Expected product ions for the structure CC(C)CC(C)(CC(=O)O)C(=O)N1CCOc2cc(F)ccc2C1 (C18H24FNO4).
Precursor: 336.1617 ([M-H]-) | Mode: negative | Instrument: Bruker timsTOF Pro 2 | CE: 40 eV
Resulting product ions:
212.129 <19.7> "C11H18NO3-"
194.120 <46.7>
179.095 <11.5> "C10H13NO2-"
169.087 <15.2> "C9H13O3-"
168.140 <100.0> "C10H18NO-"
168.102 <2.9> "C9H14NO2-"
166.068 <18.6> "C9H9FNO-"
151.077 <37.2> "C9H11O2-"
141.129 <17.2>
137.048 <35.7> "C7H7NO2-"
136.040 <2.3> "C7H6NO2-"
125.097 <36.5> "C8H13O-"
124.033 <19.3> "C7H5FO-"
113.097 <6.2> "C7H13O-"
112.016 <3.6> "C5H4O3-"
Ion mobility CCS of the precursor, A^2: 178.9
